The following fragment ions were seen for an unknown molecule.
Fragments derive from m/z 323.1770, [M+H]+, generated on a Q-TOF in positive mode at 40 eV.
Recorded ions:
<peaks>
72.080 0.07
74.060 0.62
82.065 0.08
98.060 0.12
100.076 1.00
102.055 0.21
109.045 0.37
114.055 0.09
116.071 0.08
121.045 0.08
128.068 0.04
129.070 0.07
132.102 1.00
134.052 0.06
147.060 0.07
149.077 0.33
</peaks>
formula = C17H23FN2O3
smiles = COCC1CN(C(=O)NCC2(c3ccccc3F)CC2)CCO1
name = N-{[1-(2-fluorophenyl)cyclopropyl]methyl}-2-(methoxymethyl)morpholine-4-carboxamide
